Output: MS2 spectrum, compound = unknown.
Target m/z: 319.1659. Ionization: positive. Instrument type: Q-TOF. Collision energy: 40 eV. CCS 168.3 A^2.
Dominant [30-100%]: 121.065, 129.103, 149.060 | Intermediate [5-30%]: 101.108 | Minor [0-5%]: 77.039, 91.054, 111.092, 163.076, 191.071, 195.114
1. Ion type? [M+H]+
2. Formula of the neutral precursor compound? C17H22N2O4
3. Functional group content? amide; lactam; methoxy; benzene ring
4. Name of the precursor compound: 2-(6-methoxy-2,3-dihydro-1-benzofuran-3-yl)-N-methyl-N-(1-methyl-2-oxopyrrolidin-3-yl)acetamide
5. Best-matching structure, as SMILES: c12ccc(OC)cc1OCC2CC(=O)N(C)C1CCN(C)C1=O
